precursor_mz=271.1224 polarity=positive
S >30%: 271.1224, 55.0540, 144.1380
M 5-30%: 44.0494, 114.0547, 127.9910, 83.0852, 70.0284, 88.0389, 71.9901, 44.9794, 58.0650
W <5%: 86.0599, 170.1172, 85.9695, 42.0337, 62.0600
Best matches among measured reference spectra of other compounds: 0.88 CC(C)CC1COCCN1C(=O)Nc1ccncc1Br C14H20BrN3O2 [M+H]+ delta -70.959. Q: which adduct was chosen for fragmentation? [M+H]+. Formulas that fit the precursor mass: C11H18N4O2S (+0.3 ppm), C12H24Cl2O2 (-0.8 ppm), C11H15F5N2 (-1.5 ppm), C6H19ClN8S (+3.5 ppm); 12 CHNOPSFCl formulas within 5 ppm. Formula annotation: C11H18N4O2S. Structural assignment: CC(C)CC1COCCN1C(=O)Nc1cnns1. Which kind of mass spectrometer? Orbitrap ID-X, MSn scans merged into one pseudo-MS2. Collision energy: NCE 15/20/40/60 merged.
